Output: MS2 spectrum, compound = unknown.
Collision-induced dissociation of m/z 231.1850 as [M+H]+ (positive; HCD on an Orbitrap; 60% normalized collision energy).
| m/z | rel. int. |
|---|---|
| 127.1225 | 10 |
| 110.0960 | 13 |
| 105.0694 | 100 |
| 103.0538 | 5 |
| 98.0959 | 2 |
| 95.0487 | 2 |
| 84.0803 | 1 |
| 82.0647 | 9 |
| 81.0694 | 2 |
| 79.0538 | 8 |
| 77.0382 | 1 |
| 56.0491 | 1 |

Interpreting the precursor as [M+H]+ gives M = 231.1850 - 1.0073, i.e. 230.1777 Da.
Within 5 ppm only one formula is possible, C15H22N2, with an error of -2.5 ppm and RDBE 6.
Taking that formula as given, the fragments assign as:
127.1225 C7H15N2+, loss of C8H8
110.0960 C7H12N+, loss of C8H11N
105.0694 C8H9+, loss of C7H14N2
82.0647 C5H8N+, loss of C10H15N
79.0538 C6H7+, loss of C9H16N2
Q: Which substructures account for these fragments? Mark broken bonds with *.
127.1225 *NC1CN2CCC1CC2
110.0960 *C1CN2CCC1CC2
105.0694 *C(C)c1ccccc1
82.0647 *C1CCN(*)CC1
Structure: CC(NC1CN2CCC1CC2)c1ccccc1 (C15H22N2).
